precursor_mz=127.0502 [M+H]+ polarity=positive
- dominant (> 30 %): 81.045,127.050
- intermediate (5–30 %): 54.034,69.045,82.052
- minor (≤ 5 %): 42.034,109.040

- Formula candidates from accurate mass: C5H6N2O2 (0.0 ppm)
- Proposed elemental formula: C5H6N2O2
- Annotate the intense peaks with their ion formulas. 82.052 C4H6N2+; 81.045 C4H5N2+; 69.045 C3H5N2+
- Which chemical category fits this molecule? Carboxylic acids and derivatives / Amino acids, peptides, and analogues
- Name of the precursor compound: 1-Imidazoleacetic acid
- Tentative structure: O=C(O)Cn1ccnc1
- Instrument: Orbitrap ID-X
- Energy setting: NCE 20/60 merged
